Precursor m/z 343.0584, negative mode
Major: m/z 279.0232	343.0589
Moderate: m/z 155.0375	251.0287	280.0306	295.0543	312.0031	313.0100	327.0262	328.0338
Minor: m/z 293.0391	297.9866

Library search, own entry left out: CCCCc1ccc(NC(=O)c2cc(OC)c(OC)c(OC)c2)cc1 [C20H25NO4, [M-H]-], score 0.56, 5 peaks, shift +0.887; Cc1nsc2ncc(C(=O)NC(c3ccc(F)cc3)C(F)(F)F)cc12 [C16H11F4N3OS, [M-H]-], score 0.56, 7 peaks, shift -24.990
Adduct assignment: [M-H]-
Formula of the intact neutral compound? C17H16N2O2S2
Annotated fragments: 328.0338 C16H12N2O2S2-, 280.0306 C15H8N2O2S-, 279.0232 C15H7N2O2S-
Give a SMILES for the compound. COc1ccc(C=C(C)c2nc3sccc3c(=O)[nH]2)cc1SC
MS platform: Bruker timsTOF Pro 2
CE: stepped 20/40/60 eV
CCS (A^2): 191.5
